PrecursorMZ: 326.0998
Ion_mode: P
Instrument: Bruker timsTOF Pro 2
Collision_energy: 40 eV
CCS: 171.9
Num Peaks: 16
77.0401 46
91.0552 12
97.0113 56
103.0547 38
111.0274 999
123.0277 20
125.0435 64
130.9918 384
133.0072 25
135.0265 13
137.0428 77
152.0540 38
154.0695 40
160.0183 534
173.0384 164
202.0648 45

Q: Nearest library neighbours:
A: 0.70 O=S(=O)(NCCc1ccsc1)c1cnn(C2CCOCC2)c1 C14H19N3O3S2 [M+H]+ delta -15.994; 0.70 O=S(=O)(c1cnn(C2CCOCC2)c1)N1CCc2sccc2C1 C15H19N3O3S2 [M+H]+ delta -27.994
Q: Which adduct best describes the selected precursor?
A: [M+H]+
Q: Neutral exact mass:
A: 325.0919
Q: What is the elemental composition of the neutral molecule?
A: C14H19N3O2S2
Q: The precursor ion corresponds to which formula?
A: C14H20N3O2S2+
Q: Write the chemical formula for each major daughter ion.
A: 202.0648 C7H12N3O2S+; 154.0695 C8H12NS+; 152.0540 C8H10NS+; 137.0428 C8H9S+; 130.9918 C3H3N2O2S+; 125.0435 C7H9S+; 111.0274 C6H7S+; 97.0113 C5H5S+
Q: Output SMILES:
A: CC1c2ccsc2CCN1S(=O)(=O)c1cnn(C(C)C)c1
